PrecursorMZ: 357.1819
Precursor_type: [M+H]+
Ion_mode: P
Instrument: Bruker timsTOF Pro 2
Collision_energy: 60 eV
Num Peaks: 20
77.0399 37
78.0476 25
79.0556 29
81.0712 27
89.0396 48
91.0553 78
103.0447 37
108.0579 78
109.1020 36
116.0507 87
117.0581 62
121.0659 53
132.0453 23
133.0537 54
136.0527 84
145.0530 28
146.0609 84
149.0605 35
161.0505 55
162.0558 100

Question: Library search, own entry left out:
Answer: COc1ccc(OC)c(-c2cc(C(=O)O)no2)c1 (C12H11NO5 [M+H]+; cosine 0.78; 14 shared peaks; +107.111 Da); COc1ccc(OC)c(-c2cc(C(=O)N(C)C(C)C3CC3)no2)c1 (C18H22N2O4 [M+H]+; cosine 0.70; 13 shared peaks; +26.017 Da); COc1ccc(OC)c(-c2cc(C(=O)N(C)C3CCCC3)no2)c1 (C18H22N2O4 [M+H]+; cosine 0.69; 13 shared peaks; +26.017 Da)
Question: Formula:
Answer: C20H24N2O4
Question: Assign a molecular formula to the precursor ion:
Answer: C20H25N2O4+
Question: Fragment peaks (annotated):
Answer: 162.0558 C9H8NO2+; 146.0609 C9H8NO+; 136.0527 C8H8O2+; 121.0659 C8H9O+; 117.0581 C8H7N+; 108.0579 C7H8O+; 91.0553 C7H7+; 89.0396 C7H5+
Question: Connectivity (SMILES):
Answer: COc1ccc(OC)c(-c2cc(C(=O)NCC3(C4CC4)CCC3)no2)c1
